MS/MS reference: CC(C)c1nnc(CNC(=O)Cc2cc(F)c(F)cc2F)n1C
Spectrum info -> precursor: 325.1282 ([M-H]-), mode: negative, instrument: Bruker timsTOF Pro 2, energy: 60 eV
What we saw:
105.013 / 56.6 = C7H2F-
105.034 / 8.4
125.019 / 99.4 = C7H3F2-
125.022 / 30.2
145.027 / 100.0 = C7H4F3-
167.016 / 8.4
167.024 / 19.3
180.026 / 4.2
181.034 / 13.2
CCS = 183.1
